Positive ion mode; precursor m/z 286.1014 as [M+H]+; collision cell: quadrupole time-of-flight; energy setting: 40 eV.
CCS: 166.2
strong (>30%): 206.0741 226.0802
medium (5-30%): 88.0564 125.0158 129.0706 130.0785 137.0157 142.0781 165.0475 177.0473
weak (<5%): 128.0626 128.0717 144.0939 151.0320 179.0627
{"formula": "C14H17ClFNO2", "name": "3-[4-(3-chlorophenyl)-4-fluoropiperidin-1-yl]propanoic acid", "smiles": "O=C(O)CCN1CCC(F)(c2cccc(Cl)c2)CC1"}
